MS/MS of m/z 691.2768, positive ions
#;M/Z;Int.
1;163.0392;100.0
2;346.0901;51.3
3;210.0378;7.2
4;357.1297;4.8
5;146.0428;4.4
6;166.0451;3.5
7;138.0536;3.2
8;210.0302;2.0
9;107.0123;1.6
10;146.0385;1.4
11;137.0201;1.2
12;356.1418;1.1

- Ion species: [2M+Na]+
- What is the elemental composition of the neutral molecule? C19H18N4O2
- Which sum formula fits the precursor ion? C38H36N8NaO4+
- Write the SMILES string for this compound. O=C(c1cnn2cccnc12)N1CCCC2(C1)OCc1ccccc12
- Instrument: Bruker timsTOF Pro 2
- Energy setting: 60 eV
- Collision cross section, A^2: 247.7
